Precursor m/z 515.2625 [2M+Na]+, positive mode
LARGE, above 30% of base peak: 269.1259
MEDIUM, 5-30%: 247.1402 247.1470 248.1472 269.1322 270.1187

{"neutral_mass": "246.1368", "formula": "C14H18N2O2", "fragments": "269.1259 C14H18N2NaO2+", "instrument": "Bruker timsTOF Pro 2", "collision_energy": "40 eV", "ccs": "229.4"}
